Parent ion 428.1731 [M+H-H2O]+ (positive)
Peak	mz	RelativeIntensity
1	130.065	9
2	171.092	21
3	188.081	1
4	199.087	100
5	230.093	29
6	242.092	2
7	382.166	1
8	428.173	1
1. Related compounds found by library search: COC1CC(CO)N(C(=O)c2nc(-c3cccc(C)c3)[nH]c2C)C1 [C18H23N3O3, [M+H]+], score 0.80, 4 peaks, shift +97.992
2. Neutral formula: C24H23N5O4
3. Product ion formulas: 230.093 C12H12N3O2+, 199.087 C12H11N2O+, 171.092 C11H11N2+, 130.065 C9H8N+
4. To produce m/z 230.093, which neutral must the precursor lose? C12H10N2O
5. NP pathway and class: Alkaloids; Anthranilic acid alkaloids
6. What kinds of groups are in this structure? lactam, alcohol, secondary amine, benzene ring, pyrimidine
7. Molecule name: Fumiquinazoline a
8. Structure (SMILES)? CC1NC2N(C1=O)c1ccccc1C2(O)CC1C(=O)NC(C)c2nc3ccccc3c(=O)n21
9. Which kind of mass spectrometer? Orbitrap ID-X
10. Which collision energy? 30% (normalized)
